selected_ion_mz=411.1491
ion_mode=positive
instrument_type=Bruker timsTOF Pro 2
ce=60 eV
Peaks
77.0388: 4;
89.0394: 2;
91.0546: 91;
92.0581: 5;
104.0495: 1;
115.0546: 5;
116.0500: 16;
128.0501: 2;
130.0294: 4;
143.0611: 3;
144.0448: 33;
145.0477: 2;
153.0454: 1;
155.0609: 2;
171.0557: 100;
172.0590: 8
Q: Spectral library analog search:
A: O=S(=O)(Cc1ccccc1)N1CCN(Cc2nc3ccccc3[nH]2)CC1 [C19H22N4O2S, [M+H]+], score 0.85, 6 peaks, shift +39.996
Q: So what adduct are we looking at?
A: [M+H]+
Q: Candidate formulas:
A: C21H22N4O3S (+1.4 ppm), C16H29Cl2N4O2P (+3.2 ppm), C10H22ClF3N8O4 (+3.3 ppm); 179 CHNOPSFCl formulas within 10 ppm
Q: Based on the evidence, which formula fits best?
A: C21H22N4O3S
Q: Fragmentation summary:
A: 171.0557 C10H7N2O+, 91.0546 C7H7+, 77.0388 C6H5+
Q: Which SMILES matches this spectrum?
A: C(c1ccccc1)S(=O)(=O)N1CCN(C(=O)c2c[nH]nc2-c2ccccc2)CC1
